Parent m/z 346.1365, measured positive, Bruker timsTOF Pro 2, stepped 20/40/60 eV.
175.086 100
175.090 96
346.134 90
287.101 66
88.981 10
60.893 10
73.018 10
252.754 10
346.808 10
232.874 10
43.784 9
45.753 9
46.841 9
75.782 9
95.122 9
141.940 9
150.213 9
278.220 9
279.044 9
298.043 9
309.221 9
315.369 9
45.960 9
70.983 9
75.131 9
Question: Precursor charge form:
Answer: [M+H]+
Question: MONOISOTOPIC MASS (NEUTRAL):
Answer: 345.1289
Question: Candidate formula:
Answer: C18H17F2N3O2
Question: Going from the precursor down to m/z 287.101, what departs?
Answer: C2H5NO
Question: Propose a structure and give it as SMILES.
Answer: CN1C(=O)CC(NC(=O)Cc2cccc(F)c2F)C1c1cccnc1
